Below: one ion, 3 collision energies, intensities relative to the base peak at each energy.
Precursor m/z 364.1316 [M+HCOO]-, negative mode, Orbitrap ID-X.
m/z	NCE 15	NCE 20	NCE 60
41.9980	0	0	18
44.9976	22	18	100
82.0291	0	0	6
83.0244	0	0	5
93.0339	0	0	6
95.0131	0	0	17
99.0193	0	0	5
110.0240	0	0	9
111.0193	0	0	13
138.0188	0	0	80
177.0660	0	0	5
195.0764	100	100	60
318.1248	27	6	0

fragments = 318.1248 C16H17FN3O3-, 138.0188 C6H4NO3-, 111.0193 C4H3N2O2-, 95.0131 C5H3O2-, 41.9980 CNO-
formula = C16H18FN3O3
smiles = C1C(C(=O)NCC(=O)N2CCC2)CC(=O)N1c1ccc(F)cc1
